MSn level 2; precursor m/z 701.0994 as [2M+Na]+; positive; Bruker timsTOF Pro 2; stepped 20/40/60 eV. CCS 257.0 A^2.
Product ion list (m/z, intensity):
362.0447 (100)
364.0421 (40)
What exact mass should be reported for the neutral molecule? 339.0543. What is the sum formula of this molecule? C12H18ClNO6S.
